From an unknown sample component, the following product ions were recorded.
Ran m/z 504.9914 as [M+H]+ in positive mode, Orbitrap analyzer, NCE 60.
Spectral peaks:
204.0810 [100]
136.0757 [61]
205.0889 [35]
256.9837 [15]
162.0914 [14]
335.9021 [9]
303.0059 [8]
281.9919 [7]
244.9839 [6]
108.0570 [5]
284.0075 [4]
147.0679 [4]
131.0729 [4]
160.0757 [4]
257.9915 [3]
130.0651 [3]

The [M+H]+ assignment implies a neutral mass of 504.9914 - 1.0073 = 503.9841 Da.
Allowing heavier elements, C22H19Br2FN2O fits at -1.4 ppm (RDBE 13).
The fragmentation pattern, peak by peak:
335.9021 C13H8Br2N+, loss of C9H12FNO
303.0059 C15H11BrFN+, loss of C7H9BrNO
256.9837 C13H8BrN+, loss of C9H12BrFNO
244.9839 C12H8BrN+, loss of C10H12BrFNO
162.0914 C10H12NO+, loss of C12H8Br2FN
136.0757 C8H10NO+, loss of C14H10Br2FN
108.0570 C7H8O+, loss of C15H12Br2FN2
Give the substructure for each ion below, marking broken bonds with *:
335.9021 *Cn1c2ccc(Br)cc2c2cc(Br)ccc21
162.0914 *CC(*)CNc1cccc(OC)c1
136.0757 *CNc1cccc(OC)c1
108.0570 *c1cccc(OC)c1
Verdict: P7C3-A20, formula C22H19Br2FN2O, SMILES COc1cccc(NCC(F)Cn2c3ccc(Br)cc3c3cc(Br)ccc32)c1.
